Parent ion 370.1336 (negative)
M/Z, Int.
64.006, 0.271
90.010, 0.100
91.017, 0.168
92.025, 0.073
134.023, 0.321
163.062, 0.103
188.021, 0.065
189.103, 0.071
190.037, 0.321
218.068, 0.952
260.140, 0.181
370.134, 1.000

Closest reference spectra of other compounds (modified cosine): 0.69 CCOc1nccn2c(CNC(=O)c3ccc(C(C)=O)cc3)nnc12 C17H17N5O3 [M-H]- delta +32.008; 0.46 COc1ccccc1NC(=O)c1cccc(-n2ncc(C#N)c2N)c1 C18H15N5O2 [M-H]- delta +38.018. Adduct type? [M-H]-. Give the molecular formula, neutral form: C18H21N5O2S. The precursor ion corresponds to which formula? C18H20N5O2S-. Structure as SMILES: CCOc1nccn2c(CNC(=O)C3(c4cccs4)CCCC3)nnc12. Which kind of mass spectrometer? Orbitrap ID-X, MSn scans merged into one pseudo-MS2. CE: merged NCE 20/30/40/60.
